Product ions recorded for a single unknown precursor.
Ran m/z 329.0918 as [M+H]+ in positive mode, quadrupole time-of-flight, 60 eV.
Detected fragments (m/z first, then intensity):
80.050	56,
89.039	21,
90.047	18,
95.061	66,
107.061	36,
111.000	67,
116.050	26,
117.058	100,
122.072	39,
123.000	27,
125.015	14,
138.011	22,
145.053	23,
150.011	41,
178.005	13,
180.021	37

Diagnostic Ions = 125.015 = chlorobenzyl
Formula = C15H13ClN6O
Rdbe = 12
Groups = amide; benzene ring; imidazole; aryl chloride
Smiles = c1cc(Cl)ccc1-n1cc(C(=O)N2CCc3nc[nH]c3C2)nn1
